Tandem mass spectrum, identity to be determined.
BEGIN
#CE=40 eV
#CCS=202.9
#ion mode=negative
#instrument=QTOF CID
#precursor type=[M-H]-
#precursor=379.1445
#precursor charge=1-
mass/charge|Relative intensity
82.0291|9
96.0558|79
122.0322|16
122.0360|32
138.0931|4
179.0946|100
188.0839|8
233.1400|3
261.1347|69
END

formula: C17H24N4O4S
smiles: CCN(CC(=O)Nc1cc(C)nn1C1CCS(=O)(=O)C1)Cc1ccoc1
